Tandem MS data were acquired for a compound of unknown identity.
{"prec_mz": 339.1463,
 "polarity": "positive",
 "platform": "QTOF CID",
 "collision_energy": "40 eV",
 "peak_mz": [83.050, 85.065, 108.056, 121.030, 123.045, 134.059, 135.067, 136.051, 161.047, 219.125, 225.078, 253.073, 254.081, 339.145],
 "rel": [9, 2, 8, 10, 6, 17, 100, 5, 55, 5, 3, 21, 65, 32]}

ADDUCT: [M+H]+
FORMULA: C18H18N4O3
SMILES: O=C(Nc1ccc2nncn2c1)c1ccccc1OCC1CCCO1
